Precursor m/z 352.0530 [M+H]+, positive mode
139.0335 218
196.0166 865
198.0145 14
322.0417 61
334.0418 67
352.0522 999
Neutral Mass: 351.0444
Formula: C15H14ClN3O3S
Smiles: CC(=O)Nc1ccc(Cl)c(C(=O)Nc2nc3c(s2)COCC3)c1
Instrument: Bruker timsTOF Pro 2
Collision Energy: 20 eV
Ccs: 183.4
